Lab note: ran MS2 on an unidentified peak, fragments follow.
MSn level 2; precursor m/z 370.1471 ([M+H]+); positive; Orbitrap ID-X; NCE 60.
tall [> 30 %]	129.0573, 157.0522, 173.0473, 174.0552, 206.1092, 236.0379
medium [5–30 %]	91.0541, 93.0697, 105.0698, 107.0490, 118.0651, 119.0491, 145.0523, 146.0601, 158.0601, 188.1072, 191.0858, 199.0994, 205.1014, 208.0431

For [M+H]+ the neutral molecule weighs 370.1471 - 1.0073 = 369.1398.
Candidates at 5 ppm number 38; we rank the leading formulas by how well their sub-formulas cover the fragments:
C21H23NO3S -0.1 ppm, 100%
C12H25FN5O3PS -0.4 ppm, 95%
C16H18F3N5O2 -3.9 ppm, 92%
C14H20FN7O2S +4.1 ppm, 88%
C19H17F2N5O -0.8 ppm, 86%
Highest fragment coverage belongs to C21H23NO3S, which deviates by -0.1 ppm and has RDBE 11.
Subformula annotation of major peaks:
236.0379 C11H10NO3S+, loss of C10H14
206.1092 C16H14+, loss of C5H10NO3S
205.1014 C16H13+, loss of C5H11NO3S
191.0858 C15H11+, loss of C6H13NO3S
107.0490 C7H7O+, loss of C14H17NO2S
Structure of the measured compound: Imrecoxib, C21H23NO3S, CCCN1CC(c2ccc(S(C)(=O)=O)cc2)=C(c2ccc(C)cc2)C1=O.
Superclass/class: Stilbenes
